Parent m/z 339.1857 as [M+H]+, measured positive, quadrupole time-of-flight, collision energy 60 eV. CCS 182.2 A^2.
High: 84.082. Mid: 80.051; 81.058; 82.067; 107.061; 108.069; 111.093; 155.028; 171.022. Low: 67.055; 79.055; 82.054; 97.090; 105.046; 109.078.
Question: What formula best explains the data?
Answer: C16H26N4O2S
Question: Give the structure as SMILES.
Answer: CCn1nc(C2CC2)cc1S(=O)(=O)N(C1CCNCC1)C1CC1
